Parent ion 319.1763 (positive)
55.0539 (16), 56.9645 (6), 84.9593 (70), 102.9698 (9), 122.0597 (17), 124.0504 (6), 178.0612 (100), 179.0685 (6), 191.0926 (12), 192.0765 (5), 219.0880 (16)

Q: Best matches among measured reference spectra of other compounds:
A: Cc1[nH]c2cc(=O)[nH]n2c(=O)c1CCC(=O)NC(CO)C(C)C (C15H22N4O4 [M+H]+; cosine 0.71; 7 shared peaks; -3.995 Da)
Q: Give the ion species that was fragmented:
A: [M+H-H2O]+
Q: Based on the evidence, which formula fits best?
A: C16H24N4O4
Q: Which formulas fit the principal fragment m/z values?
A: 219.0880 C10H11N4O2+; 178.0612 C8H8N3O2+; 122.0597 C7H8NO+
Q: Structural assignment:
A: CCC(C)C(CO)NC(=O)CCc1c(C)[nH]c2cc(=O)[nH]n2c1=O
Q: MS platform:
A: Orbitrap ID-X
Q: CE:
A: 60% (normalized)
